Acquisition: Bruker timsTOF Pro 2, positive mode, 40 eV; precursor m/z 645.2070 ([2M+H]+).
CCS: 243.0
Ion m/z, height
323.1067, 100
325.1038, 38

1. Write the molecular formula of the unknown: C15H16ClFN4O
2. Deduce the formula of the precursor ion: C30H33Cl2F2N8O2+
